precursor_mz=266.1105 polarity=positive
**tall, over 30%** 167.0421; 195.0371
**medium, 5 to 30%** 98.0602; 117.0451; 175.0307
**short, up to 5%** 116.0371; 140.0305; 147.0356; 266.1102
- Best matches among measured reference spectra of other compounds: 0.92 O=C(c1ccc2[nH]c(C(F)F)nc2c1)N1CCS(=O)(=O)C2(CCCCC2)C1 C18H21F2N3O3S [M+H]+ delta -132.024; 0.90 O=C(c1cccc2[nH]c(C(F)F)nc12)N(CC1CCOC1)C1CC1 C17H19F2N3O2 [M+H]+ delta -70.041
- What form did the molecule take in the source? [M+H]+
- exact_mass_neutral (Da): 265.1027
- Top-ranked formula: C13H13F2N3O
- formula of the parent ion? C13H14F2N3O+
- What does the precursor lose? C4H9N (pyrrolidine) to 195.0371
- Anyone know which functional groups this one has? amide; benzene ring; pyrrolidine; imidazole
- Canonical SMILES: C(F)(F)c1nc2cc(C(=O)N3CCCC3)ccc2[nH]1
- Instrument: Bruker timsTOF Pro 2
- Energy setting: 40 eV
- Collision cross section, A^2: 159.1
